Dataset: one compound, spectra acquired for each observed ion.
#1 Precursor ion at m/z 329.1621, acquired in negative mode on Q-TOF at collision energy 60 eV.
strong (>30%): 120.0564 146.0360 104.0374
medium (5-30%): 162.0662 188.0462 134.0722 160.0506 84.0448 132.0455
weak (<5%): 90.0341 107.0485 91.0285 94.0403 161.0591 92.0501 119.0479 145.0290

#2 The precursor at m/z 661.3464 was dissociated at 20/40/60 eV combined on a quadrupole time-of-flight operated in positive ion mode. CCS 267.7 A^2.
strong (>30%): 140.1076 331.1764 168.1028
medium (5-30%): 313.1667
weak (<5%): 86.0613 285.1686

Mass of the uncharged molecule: 330.1694 from 329.1621 as [M-H]-; 330.1696 from 661.3464 as [2M+H]+.
- Elemental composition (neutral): C17H22N4O3
- Identify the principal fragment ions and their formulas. from the [M-H]- precursor, 188.0462 C9H6N3O2-, 162.0662 C8H8N3O-, 146.0360 C7H4N3O-, 134.0722 C7H8N3-, 120.0564 C6H6N3-
- Structure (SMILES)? Cc1ccc(-c2cc(NC(=O)C(C(C)C)N3CCCC3=O)[nH]n2)o1
